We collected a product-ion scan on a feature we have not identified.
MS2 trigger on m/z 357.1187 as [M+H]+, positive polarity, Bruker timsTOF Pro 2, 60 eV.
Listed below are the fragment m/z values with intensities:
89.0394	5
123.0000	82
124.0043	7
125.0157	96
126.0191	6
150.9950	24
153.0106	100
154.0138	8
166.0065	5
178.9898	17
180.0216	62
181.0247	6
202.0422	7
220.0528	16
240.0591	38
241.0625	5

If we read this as [M+H]+, the neutral should be 357.1187 - 1.0073 = 356.1114 Da.
Elemental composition C17H19ClF2N2O2 (+3.1 ppm, RDBE 8), picked from 100 formulas within 10 ppm.
Taking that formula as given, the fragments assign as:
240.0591 C12H12ClFNO+, loss of C5H8FNO
220.0528 C12H11ClNO+, loss of C5H9F2NO
202.0422 C12H9ClN+, loss of C5H11F2NO2
180.0216 C9H7ClNO+, loss of C8H13F2NO
178.9898 C9H4ClO2+, loss of C8H16F2N2
153.0106 C8H6ClO+, loss of C9H14F2N2O
150.9950 C8H4ClO+, loss of C9H16F2N2O
Fragment-to-structure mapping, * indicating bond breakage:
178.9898 *C(=O)Cc1c(Cl)cccc1C(*)=O
The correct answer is 2-{2-chloro-6-[(3R)-3-fluoropyrrolidine-1-carbonyl]phenyl}-1-[(3R)-3-fluoropyrrolidin-1-yl]ethan-1-one, C17H19ClF2N2O2, SMILES O=C(Cc1c(Cl)cccc1C(=O)N1CCC(F)C1)N1CCC(F)C1.
